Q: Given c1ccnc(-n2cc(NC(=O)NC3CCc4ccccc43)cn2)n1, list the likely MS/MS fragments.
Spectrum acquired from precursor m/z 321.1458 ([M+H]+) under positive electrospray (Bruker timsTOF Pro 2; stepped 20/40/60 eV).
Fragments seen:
- large (over 30%): 205.0837 [C8H9N6O+]; 188.0573 [C8H6N5O+]; 117.0703 [C9H9+]
- medium (5 to 30%): 321.1465 [C17H17N6O+]; 115.0547 [C9H7+]; 106.0402; 91.0545 [C7H7+]; 79.0294 [C4H3N2+]
Collision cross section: 180.0
